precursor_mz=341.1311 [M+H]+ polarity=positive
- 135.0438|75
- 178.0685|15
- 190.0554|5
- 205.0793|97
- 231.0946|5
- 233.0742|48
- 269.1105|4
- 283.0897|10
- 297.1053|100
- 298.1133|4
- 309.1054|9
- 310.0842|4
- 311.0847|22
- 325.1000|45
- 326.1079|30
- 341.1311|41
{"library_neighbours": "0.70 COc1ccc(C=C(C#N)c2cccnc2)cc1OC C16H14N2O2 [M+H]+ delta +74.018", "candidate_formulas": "C9H18F2N8O2S (-1.0 ppm), C16H18F2N2O4 (+1.1 ppm), C19H20N2O2S (-2.1 ppm), C27H16 (-4.0 ppm), C14H23F3N2S2 (-4.9 ppm); 38 CHNOPSFCl formulas within 5 ppm", "formula": "C19H20N2O2S", "fragments": "297.1053 C17H17N2OS+; 205.0793 C11H13N2S+; 135.0438 C8H7O2+", "smiles": "CCc1c(C)nc2sc(C(=O)c3ccc(OC)cc3)c(N)c2c1C", "instrument": "Orbitrap ID-X", "collision_energy": "NCE 60"}
